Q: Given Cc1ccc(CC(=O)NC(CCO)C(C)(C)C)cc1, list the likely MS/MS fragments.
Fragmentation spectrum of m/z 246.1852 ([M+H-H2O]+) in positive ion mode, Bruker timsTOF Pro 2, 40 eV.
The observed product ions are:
          mz            I   Annotation
======================================
     105.070          100        C8H9+
      86.097           53      C5H12N+
      69.071           11        C5H9+
      79.041            2
      79.054            2        C6H7+
Ion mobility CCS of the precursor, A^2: 155.1
